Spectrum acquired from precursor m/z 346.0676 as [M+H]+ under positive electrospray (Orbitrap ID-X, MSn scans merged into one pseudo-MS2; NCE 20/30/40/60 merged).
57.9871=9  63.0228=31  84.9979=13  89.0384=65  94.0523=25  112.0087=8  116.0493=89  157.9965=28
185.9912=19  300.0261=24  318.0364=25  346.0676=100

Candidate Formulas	C16H15N3O2S2 (-0.7 ppm), C8H17ClFN7OS2 (-1.5 ppm), C12H15ClF3NO5 (+3.6 ppm); 54 CHNOPSFCl formulas within 5 ppm
Formula	C16H15N3O2S2
Fragments	318.0364 C14H12N3O2S2+, 300.0261 C14H10N3OS2+, 157.9965 C5H6N2S2+, 116.0493 C8H6N+, 89.0384 C7H5+
Groups	ester; nitrile; thioether; benzene ring; pyrimidine
Smiles	CCOC(=O)c1cnc(SC)nc1SCc1ccc(C#N)cc1
